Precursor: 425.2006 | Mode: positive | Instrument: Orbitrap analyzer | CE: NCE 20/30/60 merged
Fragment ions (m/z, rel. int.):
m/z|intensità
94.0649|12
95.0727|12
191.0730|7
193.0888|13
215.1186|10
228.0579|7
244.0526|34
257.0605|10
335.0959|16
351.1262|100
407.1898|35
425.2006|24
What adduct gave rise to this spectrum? [M+H]+. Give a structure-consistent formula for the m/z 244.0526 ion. C14H11ClNO+. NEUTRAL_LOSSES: H2O (water) to 407.1898. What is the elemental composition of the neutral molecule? C25H29ClN2O2. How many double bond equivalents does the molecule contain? 12. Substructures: methoxy, benzene ring, pyrazole, aryl chloride. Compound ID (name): Cav 2.2 blocker 1. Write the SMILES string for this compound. COc1ccccc1-n1nc(C2CC(C)(C)OC(C)(C)C2)cc1-c1ccc(Cl)cc1.
